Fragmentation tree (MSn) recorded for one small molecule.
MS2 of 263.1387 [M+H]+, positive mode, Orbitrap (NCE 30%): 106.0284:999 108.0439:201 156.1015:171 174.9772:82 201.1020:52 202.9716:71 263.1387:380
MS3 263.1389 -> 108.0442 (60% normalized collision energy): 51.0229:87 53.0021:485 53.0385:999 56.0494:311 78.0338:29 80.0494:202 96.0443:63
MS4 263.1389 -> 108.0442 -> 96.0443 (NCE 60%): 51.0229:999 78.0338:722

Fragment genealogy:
C14H19N2O3+ -(C8H13NO2)-> C6H6NO+ -(C)-> C5H6NO+
{"formula": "C14H18N2O3", "smiles": "O=C(O)CCC1CCCN(C(=O)c2cccnc2)C1", "name": "3-[1-(pyridine-3-carbonyl)piperidin-3-yl]propanoic acid"}
